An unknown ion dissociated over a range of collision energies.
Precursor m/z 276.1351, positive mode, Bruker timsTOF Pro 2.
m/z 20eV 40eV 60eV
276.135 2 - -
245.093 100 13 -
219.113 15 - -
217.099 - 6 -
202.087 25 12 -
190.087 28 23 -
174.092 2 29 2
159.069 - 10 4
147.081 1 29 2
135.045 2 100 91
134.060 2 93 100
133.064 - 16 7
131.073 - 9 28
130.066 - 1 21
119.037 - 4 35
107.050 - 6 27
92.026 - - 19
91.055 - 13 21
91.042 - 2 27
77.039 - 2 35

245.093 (C13H13N2O3+) is most intense at low collision energy but is overtaken by 134.060 (C8H8NO+) at high collision energy.
{"adduct": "[M+H]+", "fragments": "245.093 C13H13N2O3+, 219.113 C12H15N2O2+, 202.087 C12H12NO2+, 190.087 C11H12NO2+, 174.092 C11H12NO+, 134.060 C8H8NO+, 131.073 C9H9N+, 130.066 C9H8N+", "formula": "C14H17N3O3", "smiles": "CNC(=O)NCCc1coc(-c2ccc(OC)cc2)n1"}
